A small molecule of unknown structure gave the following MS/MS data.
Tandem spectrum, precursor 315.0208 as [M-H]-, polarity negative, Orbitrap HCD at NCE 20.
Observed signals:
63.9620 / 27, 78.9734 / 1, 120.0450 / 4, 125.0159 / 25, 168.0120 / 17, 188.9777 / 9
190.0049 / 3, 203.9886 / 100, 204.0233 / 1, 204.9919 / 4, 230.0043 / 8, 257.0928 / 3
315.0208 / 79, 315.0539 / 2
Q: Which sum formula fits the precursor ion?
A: C12H12ClN2O4S-
Q: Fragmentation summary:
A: 203.9886 C7H7ClNO2S-, 188.9777 C7H6ClO2S-, 168.0120 C7H6NO2S-, 125.0159 C7H6Cl-, 63.9620 O2S-
Q: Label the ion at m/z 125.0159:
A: C7H6Cl-
Q: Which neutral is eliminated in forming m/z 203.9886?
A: C5H5NO2
Q: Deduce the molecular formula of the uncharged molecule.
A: C12H13ClN2O4S
Q: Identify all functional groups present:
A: imide; sulfonamide; benzene ring; aryl chloride
Q: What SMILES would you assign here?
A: CN1C(=O)CC(NS(=O)(=O)Cc2ccccc2Cl)C1=O
